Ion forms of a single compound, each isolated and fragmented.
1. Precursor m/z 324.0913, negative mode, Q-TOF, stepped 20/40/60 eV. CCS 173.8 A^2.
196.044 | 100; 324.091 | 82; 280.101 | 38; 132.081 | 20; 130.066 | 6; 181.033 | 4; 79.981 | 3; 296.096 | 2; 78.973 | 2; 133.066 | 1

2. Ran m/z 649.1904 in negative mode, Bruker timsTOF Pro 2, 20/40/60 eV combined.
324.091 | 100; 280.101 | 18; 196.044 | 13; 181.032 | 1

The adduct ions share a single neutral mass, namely 325.0986 from 324.0913 as [M-H]-, 325.0988 from 649.1904 as [2M-H]-.
Empirical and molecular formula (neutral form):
C15H19NO5S
Dominant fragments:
from the [M-H]- precursor, 280.101 C14H18NO3S-; 196.044 C9H10NO2S-; 181.033 C9H9O2S-; 79.981 H2NO2S-
What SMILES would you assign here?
O=C(O)C1(O)CCCN(S(=O)(=O)c2ccc3c(c2)CCC3)C1
